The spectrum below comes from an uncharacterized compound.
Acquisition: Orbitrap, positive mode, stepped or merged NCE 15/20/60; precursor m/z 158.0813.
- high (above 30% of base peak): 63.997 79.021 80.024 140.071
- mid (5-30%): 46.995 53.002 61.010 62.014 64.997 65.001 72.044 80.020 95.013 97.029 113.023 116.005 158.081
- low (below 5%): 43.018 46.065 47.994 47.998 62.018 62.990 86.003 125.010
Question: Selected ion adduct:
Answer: [M+H]+
Question: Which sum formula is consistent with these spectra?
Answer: C7H11NO3
Question: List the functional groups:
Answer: carboxylic acid, amide
Question: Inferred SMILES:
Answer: CN(C)C(=O)C1(C(=O)O)CC1
